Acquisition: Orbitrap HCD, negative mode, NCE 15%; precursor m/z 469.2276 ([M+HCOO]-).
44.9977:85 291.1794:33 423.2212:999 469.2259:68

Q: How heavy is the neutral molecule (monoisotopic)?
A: 424.2308
Q: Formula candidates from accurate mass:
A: C24H32N4OS (-0.7 ppm), C13H29FN10O5 (-2.9 ppm), C19H36O10 (-3.4 ppm), C19H27F3N8 (-4.0 ppm), C15H31F2N8O2P (+4.3 ppm); 49 CHNOPSFCl formulas within 5 ppm
Q: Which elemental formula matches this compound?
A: C19H36O10
Q: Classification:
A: Fatty acyl glycosides
Q: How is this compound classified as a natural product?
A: Fatty acids / Fatty acyl glycosides / Fatty acyl glycosides of mono- and disaccharides
Q: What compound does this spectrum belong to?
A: (2R,3R,4S,5S,6R)-2-octoxy-6-[[(2S,3R,4S,5R)-3,4,5-trihydroxyoxan-2-yl]oxymethyl]oxane-3,4,5-triol
Q: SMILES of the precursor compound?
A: C1(O)C(O)C(COC2OCC(O)C(O)C2O)OC(OCCCCCCCC)C1O
Q: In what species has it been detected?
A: Rhodiola sacra, Rhodiola quadrifida, Rhodiola crenulata
